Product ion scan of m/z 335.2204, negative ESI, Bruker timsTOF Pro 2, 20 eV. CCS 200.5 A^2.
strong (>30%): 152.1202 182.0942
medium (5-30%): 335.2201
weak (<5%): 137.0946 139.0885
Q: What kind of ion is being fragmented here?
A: [M-H]-
Q: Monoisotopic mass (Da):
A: 336.2274
Q: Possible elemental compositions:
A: C16H28N6O2 (+0.9 ppm), C18H34F2OS (-6.4 ppm), C24H29F (+7.0 ppm); 19 CHNOPSFCl formulas within 10 ppm
Q: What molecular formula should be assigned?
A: C16H28N6O2
Q: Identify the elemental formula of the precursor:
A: C16H27N6O2-
Q: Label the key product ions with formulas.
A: 182.0942 C8H12N3O2-, 152.1202 C8H14N3-, 139.0885 C7H11N2O-
Q: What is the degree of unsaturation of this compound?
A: 6
Q: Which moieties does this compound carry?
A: amide, tertiary amine, urea, piperidine, pyrazole
Q: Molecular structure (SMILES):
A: Cn1nc(C(C)(C)C)cc1NC(=O)NC1CCN(CC(N)=O)CC1
